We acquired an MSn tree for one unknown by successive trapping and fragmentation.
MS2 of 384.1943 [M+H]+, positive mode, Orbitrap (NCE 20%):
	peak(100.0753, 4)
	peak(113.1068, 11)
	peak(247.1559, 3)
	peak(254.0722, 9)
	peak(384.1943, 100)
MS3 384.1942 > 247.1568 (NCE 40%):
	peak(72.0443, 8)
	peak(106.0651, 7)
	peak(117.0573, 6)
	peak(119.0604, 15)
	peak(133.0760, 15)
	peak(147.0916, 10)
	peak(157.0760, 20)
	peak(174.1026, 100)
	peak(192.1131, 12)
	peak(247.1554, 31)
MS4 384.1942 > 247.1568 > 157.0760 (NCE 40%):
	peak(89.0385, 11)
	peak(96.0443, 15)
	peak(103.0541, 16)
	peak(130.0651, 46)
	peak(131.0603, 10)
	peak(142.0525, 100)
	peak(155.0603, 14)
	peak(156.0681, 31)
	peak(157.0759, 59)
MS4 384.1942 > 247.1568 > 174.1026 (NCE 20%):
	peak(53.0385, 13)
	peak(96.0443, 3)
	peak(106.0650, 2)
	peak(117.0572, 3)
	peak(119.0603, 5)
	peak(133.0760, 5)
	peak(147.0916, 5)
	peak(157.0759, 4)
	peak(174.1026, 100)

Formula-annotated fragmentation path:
C19H23FN7O+ -(C6H4FN3)-> C13H19N4O+ -(C3H10N2O)-> C10H9N2+
C19H23FN7O+ -(C6H4FN3)-> C13H19N4O+ -(C3H7NO)-> C10H12N3+
1. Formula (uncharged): C19H22FN7O
2. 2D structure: Cc1nc(C(=O)N(C)C)nc(N2CCC(Nc3ncc(C#N)cc3F)C2)c1C
